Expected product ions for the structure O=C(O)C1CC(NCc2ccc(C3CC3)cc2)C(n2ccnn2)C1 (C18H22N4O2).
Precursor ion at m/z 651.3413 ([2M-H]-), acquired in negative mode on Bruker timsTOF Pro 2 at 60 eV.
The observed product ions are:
mz=68.026 int=96
mz=117.070 int=79
mz=146.097 int=55
mz=187.124 int=25
mz=256.135 int=188
mz=325.168 int=999
CCS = 255.9
